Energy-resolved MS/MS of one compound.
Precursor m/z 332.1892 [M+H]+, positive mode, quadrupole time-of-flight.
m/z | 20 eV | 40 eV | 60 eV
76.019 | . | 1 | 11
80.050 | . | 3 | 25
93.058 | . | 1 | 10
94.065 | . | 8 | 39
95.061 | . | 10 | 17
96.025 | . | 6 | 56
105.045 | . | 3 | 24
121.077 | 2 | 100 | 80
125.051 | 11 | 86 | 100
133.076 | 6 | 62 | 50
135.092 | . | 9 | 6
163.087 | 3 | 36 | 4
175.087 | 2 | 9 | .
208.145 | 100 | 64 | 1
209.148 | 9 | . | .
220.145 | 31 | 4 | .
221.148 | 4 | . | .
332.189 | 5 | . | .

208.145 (C11H18N3O+) dominates at low energy and 125.051 (C6H6FN2+) at high energy.
Major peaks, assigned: 220.145 C12H18N3O+; 208.145 C11H18N3O+; 163.087 C9H11N2O+; 133.076 C8H9N2+; 125.051 C6H6FN2+; 121.077 C7H9N2+; 96.025 C5H3FN+; 94.065 C6H8N+. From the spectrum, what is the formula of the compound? C17H22FN5O. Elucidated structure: C1(c2cnn(C)c2)C(CNc2ncccc2F)CCC(=O)N1CC.
